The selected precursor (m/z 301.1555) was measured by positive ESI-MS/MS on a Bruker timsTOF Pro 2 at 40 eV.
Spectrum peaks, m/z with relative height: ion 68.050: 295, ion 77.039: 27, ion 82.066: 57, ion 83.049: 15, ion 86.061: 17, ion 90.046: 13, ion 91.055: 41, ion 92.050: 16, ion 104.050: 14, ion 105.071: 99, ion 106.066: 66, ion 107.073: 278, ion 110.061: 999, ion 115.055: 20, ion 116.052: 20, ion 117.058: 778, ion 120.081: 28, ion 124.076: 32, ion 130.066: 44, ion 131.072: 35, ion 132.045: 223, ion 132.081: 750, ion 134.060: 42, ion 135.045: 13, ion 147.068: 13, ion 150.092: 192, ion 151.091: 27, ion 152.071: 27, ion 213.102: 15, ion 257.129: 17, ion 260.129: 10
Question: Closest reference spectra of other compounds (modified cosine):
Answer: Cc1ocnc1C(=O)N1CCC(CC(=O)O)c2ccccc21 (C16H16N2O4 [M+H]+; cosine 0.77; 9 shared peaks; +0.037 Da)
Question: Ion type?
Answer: [M+H]+
Question: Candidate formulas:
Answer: C17H20N2O3 (+2.8 ppm), C15H22F2N2S (+3.5 ppm), C11H22F2N2O5 (-4.8 ppm), C17H20F4 (-6.3 ppm); 31 CHNOPSFCl formulas within 10 ppm
Question: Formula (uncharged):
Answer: C17H20N2O3
Question: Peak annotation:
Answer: 132.081 C9H10N+; 117.058 C8H7N+; 110.061 C6H8NO+
Question: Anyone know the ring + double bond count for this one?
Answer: 9
Question: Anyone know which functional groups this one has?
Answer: amide, benzene ring
Question: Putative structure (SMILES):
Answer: c1(C)noc(C)c1CCC(=O)N1CCOCc2ccccc21
